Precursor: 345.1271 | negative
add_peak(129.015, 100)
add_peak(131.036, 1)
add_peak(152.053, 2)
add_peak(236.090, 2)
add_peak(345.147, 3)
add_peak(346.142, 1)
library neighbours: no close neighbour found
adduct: [M+HCOO]-
formula: C14H18F2N2O3
smiles: O=C(NCCOc1ccc(F)cc1F)NCC1CCCO1
name: 1-[2-(2,4-difluorophenoxy)ethyl]-3-[(oxolan-2-yl)methyl]urea
instrument: Bruker timsTOF Pro 2
collision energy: stepped 20/40/60 eV
ccs: 181.2
